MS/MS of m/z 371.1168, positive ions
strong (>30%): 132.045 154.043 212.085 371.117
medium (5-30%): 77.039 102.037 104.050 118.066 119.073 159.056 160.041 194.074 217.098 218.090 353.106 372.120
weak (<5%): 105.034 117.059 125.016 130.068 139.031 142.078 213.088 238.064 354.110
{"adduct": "[M+H]+", "formula": "C20H19ClN2O3", "name": "2-(1,2-benzoxazol-3-yl)-1-[2-(3-chlorophenyl)-5-methylmorpholin-4-yl]ethan-1-one", "smiles": "CC1COC(c2cccc(Cl)c2)CN1C(=O)Cc1noc2ccccc12", "instrument": "Bruker timsTOF Pro 2", "collision_energy": "20/40/60 eV combined", "ccs": "177.8"}
